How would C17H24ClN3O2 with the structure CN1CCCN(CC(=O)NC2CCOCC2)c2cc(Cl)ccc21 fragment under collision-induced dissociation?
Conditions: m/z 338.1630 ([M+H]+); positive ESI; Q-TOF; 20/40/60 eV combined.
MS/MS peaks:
181.053 , 1.000
338.163 , 0.826
209.085 , 0.395
167.038 , 0.250
196.075 , 0.143
166.029 , 0.065
146.084 , 0.048
193.054 , 0.044
164.027 , 0.044
Ion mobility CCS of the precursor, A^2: 184.3
